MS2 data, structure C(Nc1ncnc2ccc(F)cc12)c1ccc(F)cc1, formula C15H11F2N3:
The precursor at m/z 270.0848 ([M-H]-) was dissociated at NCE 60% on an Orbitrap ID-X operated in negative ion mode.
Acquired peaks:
≤ 5 %: 95.0299 [C6H4F-],147.0362 [C8H4FN2-],149.0518 [C8H6FN2-] | 5–30 %: 120.0252,127.0299 [C8H3N2-] | > 30 %: 160.0315 [C8H3FN3-]
